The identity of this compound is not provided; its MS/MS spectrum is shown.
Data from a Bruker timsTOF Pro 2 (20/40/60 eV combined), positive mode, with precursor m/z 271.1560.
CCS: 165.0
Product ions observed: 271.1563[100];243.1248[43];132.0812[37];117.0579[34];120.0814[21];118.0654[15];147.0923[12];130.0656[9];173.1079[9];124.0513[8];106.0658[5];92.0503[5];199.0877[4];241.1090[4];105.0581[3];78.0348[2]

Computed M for [M+H]+: 271.1560 - 1.0073 = 270.1487
The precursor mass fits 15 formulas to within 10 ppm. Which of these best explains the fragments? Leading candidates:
C7H20ClFN8 +1.4 ppm, 69%
C15H18N4O +2.5 ppm, 100%
C8H15FN10 +8.2 ppm, 94%
m/z 124.0513 unexplained by C8H15FN10; explained by C15H18N4O as C5H6N3O+.
On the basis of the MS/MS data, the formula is C15H18N4O (+2.5 ppm; 9 rings and double bonds).
Peak-by-peak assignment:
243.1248 C13H15N4O+, loss of ethylene (C2H4)
147.0923 C9H11N2+, loss of C6H8N2O
132.0812 C9H10N+, loss of C6H9N3O
130.0656 C9H8N+, loss of C6H11N3O
124.0513 C5H6N3O+, loss of C10H13N
120.0814 C8H10N+, loss of C7H9N3O
118.0654 C8H8N+, loss of C7H11N3O
117.0579 C8H7N+, loss of C7H12N3O
106.0658 C7H8N+, loss of C8H11N3O
Proposed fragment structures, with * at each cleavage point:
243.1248 *Oc1cc(N2CCC(c3ccccn3)C2)ncn1
147.0923 *N1CCC(c2ccccn2)C1
132.0812 *CCC(C*)c1ccccn1
130.0656 *CCC(C*)c1ccccn1
The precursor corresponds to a C15H18N4O species with structure c1nc(OCC)cc(N2CCC(c3ccccn3)C2)n1.
A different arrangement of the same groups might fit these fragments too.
